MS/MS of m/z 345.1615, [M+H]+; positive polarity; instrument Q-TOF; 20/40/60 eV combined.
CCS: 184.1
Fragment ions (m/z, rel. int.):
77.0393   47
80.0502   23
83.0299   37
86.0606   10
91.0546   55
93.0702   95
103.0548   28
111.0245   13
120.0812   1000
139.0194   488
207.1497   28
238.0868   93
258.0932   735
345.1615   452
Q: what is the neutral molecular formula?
C19H21FN2O3
In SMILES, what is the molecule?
C1CN(Cc2ccc(C)c(NC(=O)c3c(O)cccc3F)c2)CCO1
